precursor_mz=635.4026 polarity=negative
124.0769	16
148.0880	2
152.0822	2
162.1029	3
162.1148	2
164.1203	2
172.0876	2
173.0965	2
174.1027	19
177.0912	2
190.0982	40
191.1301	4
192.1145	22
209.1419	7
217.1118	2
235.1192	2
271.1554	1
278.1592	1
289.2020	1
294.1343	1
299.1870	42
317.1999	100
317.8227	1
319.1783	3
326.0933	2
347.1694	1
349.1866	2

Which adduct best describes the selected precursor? [2M-H]-. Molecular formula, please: C17H26N4O2. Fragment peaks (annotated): 317.1999 C17H25N4O2-; 299.1870 C17H23N4O-; 190.0982 C10H12N3O-. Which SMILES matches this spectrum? CCc1nnc(C2CC(O)C(CNC(=O)C(C)=C3CCC3)C2)[nH]1. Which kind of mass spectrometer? Bruker timsTOF Pro 2. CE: 60 eV. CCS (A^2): 250.1.
